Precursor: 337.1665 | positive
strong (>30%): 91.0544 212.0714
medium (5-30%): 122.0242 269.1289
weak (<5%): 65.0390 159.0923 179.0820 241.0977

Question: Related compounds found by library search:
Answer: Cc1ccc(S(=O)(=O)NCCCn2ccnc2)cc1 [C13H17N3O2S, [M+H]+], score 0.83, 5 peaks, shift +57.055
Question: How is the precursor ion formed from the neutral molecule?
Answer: [M+H]+
Question: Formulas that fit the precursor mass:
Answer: C19H20N4O2 (+1.8 ppm), C14H21ClN8 (+4.3 ppm), C18H24O6 (+5.8 ppm), C12H25FN6S2 (+7.8 ppm); 44 CHNOPSFCl formulas within 10 ppm
Question: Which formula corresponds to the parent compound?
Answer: C19H20N4O2
Question: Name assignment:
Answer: 6-(benzyloxy)-N-[3-(1H-imidazol-1-yl)propyl]pyridine-3-carboxamide
Question: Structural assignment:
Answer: O=C(NCCCn1ccnc1)c1ccc(OCc2ccccc2)nc1
Question: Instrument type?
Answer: Bruker timsTOF Pro 2
Question: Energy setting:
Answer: 40 eV
Question: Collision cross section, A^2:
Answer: 190.6
